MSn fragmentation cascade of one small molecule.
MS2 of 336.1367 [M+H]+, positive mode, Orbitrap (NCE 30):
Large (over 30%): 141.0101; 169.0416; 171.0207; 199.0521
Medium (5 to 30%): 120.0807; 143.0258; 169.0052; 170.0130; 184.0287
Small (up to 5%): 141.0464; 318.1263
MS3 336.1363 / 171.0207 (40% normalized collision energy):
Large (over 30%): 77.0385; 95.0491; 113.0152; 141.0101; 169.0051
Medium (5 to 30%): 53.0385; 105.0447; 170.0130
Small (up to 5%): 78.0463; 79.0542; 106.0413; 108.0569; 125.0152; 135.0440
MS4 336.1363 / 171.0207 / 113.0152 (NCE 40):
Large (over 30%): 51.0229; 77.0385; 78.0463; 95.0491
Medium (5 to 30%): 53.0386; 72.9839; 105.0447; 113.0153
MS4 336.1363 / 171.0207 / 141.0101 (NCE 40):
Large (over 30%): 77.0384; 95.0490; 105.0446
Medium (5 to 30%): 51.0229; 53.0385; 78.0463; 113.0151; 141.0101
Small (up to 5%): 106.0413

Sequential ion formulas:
C18H23ClNO3+, minus C10H15NO gives C8H8ClO2+, minus C2H2O2 gives C6H6Cl+
C18H23ClNO3+, minus C10H15NO gives C8H8ClO2+, minus CH2O gives C7H6ClO+
{"formula": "C18H22ClNO3", "smiles": "CCOc1c(CNCC(O)c2ccccc2)cc(Cl)cc1OC"}
